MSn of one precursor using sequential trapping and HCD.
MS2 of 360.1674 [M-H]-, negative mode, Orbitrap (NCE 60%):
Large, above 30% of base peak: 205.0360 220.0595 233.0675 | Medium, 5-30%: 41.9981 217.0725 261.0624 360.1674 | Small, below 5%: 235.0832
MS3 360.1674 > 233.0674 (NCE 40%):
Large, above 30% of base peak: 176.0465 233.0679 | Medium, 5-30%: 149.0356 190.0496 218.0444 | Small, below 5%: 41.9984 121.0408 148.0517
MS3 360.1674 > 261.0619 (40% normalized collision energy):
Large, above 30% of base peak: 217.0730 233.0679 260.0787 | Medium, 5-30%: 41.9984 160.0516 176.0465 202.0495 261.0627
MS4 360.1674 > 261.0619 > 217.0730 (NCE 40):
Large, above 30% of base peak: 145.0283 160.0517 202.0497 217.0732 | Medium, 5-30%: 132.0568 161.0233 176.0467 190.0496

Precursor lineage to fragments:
C17H22N5O4- -(C7H13NO)-> C10H9N4O3-
C17H22N5O4- -(C6H13N)-> C11H9N4O4- -(CO2)-> C10H9N4O2-
1. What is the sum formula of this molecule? C17H23N5O4
2. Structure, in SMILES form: Cn1c(=O)c2nc(CCC(=O)NC3CCCCC3)c(=O)[nH]c2n(C)c1=O
3. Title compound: N-cyclohexyl-3-(7-hydroxy-1,3-dimethyl-2,4-dioxo-1,2,3,4-tetrahydropteridin-6-yl)propanamide
